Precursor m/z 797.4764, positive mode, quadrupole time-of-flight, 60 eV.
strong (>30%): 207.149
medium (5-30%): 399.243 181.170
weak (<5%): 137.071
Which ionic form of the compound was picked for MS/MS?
[2M+H]+
State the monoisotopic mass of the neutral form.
398.2352
Which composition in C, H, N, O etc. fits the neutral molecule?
C19H34N4O3S
For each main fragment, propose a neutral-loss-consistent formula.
399.243 C19H35N4O3S+, 207.149 C12H19N2O+, 181.170 C11H21N2+
Assigned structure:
CC(C)CCn1ncc(C(=O)NCC2CCN(S(C)(=O)=O)CC2)c1C(C)C
